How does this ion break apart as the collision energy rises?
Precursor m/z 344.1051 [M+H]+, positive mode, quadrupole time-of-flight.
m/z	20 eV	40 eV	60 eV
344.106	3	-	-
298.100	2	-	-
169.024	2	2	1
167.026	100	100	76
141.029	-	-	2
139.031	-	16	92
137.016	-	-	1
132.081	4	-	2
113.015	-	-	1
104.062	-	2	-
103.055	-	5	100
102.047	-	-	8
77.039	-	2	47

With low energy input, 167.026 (C9H8ClO+) is the prominent product ion; with high energy input, 103.055 (C8H7+) is.
- List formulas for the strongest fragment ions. 167.026 C9H8ClO+, 139.031 C8H8Cl+, 103.055 C8H7+, 77.039 C6H5+
- State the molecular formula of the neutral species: C19H18ClNO3
- Proposed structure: Cc1cc(Cl)c(C(=O)N2CCC(C(=O)O)c3ccccc32)cc1C
